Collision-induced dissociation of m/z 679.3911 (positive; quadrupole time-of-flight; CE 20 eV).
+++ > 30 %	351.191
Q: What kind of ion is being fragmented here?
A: [2M+Na]+
Q: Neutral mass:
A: 328.2012
Q: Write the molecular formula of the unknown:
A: C17H24N6O
Q: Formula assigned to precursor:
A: C34H48N12NaO2+
Q: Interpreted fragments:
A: 351.191 C17H24N6NaO+
